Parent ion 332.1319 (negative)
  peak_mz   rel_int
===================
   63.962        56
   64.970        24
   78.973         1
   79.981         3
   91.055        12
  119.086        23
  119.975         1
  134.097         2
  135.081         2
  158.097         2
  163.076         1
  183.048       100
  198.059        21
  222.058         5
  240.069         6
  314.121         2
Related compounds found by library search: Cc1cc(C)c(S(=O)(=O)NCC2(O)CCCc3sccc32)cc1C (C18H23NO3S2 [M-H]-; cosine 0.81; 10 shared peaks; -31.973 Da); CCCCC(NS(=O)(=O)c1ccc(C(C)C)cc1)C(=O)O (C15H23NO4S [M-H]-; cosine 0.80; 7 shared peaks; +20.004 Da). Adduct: [M-H]-. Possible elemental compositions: C18H23NO3S (-2.1 ppm), C11H26ClFN3O3P (+2.2 ppm), C16H17F2N5O (-2.8 ppm), C10H25ClFN5O2S (-2.9 ppm), C18H21ClFN3 (-4.9 ppm); 24 CHNOPSFCl formulas within 5 ppm. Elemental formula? C18H23NO3S. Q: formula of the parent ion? C18H22NO3S-. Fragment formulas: 183.048 C9H11O2S-, 64.970 HO2S-, 63.962 O2S-. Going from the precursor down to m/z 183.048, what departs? C9H11NO. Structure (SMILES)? Cc1cc(C)c(S(=O)(=O)NCC(O)Cc2ccccc2)cc1C. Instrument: Orbitrap ID-X. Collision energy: NCE 60.
